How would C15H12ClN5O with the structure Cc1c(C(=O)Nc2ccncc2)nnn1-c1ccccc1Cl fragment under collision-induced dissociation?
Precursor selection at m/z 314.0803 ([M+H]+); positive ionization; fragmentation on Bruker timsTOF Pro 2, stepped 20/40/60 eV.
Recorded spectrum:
# INTENSE
286.0747 164.0267 152.0266 121.0401 111.0000 95.0607
# MODERATE
314.0805 250.0979 222.1028
Collision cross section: 176.6
